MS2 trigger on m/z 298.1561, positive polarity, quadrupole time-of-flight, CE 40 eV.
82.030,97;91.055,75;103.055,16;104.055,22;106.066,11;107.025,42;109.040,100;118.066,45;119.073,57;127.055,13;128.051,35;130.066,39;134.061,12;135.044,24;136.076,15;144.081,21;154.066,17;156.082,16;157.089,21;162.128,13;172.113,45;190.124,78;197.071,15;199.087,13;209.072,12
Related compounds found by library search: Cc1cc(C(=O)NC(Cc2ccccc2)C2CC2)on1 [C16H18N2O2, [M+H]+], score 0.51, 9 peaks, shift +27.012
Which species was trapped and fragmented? [M+H]+
Top-ranked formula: C17H19N3O2
Q: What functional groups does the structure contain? amide; benzene ring; morpholine; pyrimidine
Deduced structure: CC1(C)COC(c2ccccc2)CN1C(=O)c1cncnc1
